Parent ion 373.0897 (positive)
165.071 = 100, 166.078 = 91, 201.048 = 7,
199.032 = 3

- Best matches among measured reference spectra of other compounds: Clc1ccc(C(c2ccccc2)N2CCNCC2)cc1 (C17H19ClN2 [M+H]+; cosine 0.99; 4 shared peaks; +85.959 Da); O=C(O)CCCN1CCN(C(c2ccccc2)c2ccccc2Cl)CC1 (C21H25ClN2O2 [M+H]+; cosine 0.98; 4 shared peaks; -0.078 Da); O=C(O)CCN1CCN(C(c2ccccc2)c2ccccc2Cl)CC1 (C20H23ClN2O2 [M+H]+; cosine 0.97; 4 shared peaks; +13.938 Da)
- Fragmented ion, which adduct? [M+H]+
- Which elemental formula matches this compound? C18H17ClN4OS
- Write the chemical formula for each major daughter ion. 166.078 C13H10+; 165.071 C13H9+
- Best-matching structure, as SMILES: Cn1cnnc1SCC(=O)NC(c1ccccc1)c1ccc(Cl)cc1
- Instrument: Bruker timsTOF Pro 2
- Collision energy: 60 eV
- Collision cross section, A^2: 193.9
